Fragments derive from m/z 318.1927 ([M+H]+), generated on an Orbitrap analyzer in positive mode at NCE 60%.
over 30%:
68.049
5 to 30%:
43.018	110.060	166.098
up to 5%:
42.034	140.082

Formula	C16H23N5O2
Smiles	COc1cc(C)nc(N2CCN(Cc3c(C)noc3C)CC2)n1
